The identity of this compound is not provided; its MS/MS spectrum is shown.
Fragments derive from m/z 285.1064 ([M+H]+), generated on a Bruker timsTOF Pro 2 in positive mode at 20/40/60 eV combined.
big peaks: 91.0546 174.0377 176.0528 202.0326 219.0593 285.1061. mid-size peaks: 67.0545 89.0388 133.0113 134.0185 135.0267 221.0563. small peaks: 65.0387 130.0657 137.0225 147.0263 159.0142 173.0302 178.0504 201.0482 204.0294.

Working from [M+H]+: M = 285.1064 - 1.0073 = 284.0991 Da.
31 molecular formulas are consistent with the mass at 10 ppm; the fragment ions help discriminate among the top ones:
C16H16N2OS +2.8 ppm, 96%
C13H14F2N2O3 +6.6 ppm, 95%
C9H13FN8S +8.2 ppm, 96%
Explained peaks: C16H16N2OS ties C9H13FN8S. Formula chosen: C16H16N2OS (+2.8 ppm, RDBE 10).
Top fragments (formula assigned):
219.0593 C11H11N2OS+, loss of C5H6
202.0326 C11H8NOS+, loss of C5H9N
176.0528 C10H10NS+, loss of C6H7NO
174.0377 C10H8NS+, loss of C6H9NO
89.0388 C7H5+, loss of C9H12N2OS
67.0545 C5H7+, loss of C11H10N2OS
65.0387 C5H5+, loss of C11H12N2OS
Annotated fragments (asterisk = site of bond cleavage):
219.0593 *NC(=O)c1ccc(-c2csc(C)n2)cc1
202.0326 *C(=O)c1ccc(-c2csc(C)n2)cc1
176.0528 *c1ccc(-c2csc(C)n2)cc1
174.0377 *c1ccc(-c2csc(C)n2)cc1
These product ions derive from Cc1nc(-c2ccc(C(=O)NC3CC=CC3)cc2)cs1, molecular formula C16H16N2OS.
